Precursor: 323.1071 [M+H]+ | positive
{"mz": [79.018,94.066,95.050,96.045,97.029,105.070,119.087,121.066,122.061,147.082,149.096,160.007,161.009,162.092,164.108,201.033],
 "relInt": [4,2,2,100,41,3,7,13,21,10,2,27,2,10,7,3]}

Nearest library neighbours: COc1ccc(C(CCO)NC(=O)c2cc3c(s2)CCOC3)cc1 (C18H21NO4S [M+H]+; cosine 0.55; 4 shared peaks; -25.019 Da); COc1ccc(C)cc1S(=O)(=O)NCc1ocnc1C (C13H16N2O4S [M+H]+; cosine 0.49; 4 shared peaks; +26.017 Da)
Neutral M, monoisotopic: 322.0987
Molecular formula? C15H18N2O4S
Molecular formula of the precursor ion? C15H19N2O4S+
What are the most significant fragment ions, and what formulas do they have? 160.007 C5H6NO3S+; 147.082 C10H11O+; 122.061 C7H8NO+; 121.066 C8H9O+; 96.045 C5H6NO+
Canonical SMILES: o1c(CN2CCOc3ccc(C)cc3C2)ccc1S(N)(=O)=O
Exam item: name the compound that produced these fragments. 5-[(7-methyl-2,3,4,5-tetrahydro-1,4-benzoxazepin-4-yl)methyl]furan-2-sulfonamide
Instrument: Bruker timsTOF Pro 2
CE: 40 eV
Collision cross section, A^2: 174.3
